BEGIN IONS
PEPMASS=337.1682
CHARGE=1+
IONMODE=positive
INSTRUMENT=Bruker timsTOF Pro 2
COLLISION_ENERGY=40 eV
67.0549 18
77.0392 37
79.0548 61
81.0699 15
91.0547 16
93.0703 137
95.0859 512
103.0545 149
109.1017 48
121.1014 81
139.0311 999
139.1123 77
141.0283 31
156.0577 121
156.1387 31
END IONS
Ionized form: [M+H]+. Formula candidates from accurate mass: C18H25ClN2O2 (+1.4 ppm), C10H23F3N4O5 (-3.4 ppm), C13H25ClF4N2O (+5.3 ppm), C12H25F4N2O2P (+5.8 ppm), C11H24N6O4S (+8.8 ppm); 42 CHNOPSFCl formulas within 10 ppm. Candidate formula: C18H25ClN2O2. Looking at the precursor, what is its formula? C18H26ClN2O2+. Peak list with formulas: 156.0577 C8H11ClN+; 139.1123 C9H15O+; 139.0311 C8H8Cl+; 121.1014 C9H13+; 103.0545 C8H7+; 95.0859 C7H11+; 93.0703 C7H9+; 79.0548 C6H7+. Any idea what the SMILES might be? C(CNC(=O)NC1CCCC12CCOCC2)c1cccc(Cl)c1. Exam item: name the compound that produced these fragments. 1-[2-(3-chlorophenyl)ethyl]-3-{8-oxaspiro[4.5]decan-1-yl}urea.
